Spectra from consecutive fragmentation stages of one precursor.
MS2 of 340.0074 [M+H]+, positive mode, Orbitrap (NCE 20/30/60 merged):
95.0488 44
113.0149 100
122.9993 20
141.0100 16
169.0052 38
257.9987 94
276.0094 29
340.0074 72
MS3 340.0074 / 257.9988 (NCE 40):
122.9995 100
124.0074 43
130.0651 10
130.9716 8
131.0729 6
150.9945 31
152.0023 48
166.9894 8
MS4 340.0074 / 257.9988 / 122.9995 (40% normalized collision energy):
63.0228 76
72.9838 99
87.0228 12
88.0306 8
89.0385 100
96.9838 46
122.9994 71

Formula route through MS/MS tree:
C11H15ClNO5S2+, minus CH6O2S gives C10H9ClNO3S+, minus C3H5NO3S gives C7H4Cl+
1. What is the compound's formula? C11H14ClNO5S2
2. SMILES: O=S(=O)(NCC[S+](C)[O-])c1cc(Cl)cc(C(=O)O)c1C
